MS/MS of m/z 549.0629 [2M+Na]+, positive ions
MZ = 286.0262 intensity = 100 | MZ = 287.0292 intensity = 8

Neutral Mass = 263.0365
Formula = C11H9N3O3S
Instrument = Bruker timsTOF Pro 2
Collision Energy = stepped 20/40/60 eV
Ccs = 201.2
